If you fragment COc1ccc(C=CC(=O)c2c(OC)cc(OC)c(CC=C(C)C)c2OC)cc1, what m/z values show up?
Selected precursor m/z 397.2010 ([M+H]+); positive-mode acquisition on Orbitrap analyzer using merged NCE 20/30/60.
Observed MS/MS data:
397.2017 21
341.1387 100
263.1279 32
147.0805 22
132.0572 6
117.0700 6
115.0543 6
91.0541 31
